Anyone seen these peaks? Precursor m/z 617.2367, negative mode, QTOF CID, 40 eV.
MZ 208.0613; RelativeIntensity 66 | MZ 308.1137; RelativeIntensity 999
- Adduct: [2M-H]-
- What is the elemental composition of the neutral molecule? C15H19NO6
- Elucidated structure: COc1cc(C(=O)NCC(C)(C)C(=O)O)cc2c1OCCO2
